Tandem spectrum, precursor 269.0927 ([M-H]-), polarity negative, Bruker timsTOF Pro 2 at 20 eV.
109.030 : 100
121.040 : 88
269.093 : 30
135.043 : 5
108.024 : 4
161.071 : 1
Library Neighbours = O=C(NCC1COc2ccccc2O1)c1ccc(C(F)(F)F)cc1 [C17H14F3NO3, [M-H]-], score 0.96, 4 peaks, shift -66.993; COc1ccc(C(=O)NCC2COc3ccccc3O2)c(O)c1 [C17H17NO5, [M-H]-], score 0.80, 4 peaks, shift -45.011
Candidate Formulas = C15H14N2O3 (-1.7 ppm), C8H19FN4OS2 (+5.7 ppm), C13H19O4P (-7.8 ppm); 28 CHNOPSFCl formulas within 10 ppm
Formula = C15H14N2O3
Fragments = 135.043 C8H7O2-; 121.040 C6H5N2O-; 109.030 C6H5O2-
Rdbe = 10
Smiles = O=C(NCC1COc2ccccc2O1)c1ccncc1
